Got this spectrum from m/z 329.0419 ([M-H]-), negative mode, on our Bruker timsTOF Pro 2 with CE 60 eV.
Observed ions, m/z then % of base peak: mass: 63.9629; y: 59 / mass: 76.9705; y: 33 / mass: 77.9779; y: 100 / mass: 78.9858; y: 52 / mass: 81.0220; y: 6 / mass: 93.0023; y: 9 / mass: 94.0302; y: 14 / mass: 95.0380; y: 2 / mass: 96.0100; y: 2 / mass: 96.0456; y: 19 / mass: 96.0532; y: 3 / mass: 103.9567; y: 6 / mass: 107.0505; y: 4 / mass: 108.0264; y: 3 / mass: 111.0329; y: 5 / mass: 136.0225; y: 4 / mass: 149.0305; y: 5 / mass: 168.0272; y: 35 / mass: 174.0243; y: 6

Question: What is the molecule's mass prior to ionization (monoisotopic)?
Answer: 330.0486
Question: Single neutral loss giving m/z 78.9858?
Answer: C12H8F2N2O2
Question: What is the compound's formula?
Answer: C13H12F2N2O4S
Question: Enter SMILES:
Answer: Cc1cc(CS(=O)(=O)CC(=O)Nc2ccc(F)cc2F)on1
